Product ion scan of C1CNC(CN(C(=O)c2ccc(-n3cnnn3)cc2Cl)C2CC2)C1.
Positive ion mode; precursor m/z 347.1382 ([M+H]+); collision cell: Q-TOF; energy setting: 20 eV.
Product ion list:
(84.0813,0.08) C5H10N+, (141.1391,0.04) C8H17N2+, (179.0012,0.39), (262.0741,1.00), (319.1324,0.05)
CCS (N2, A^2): 185.8
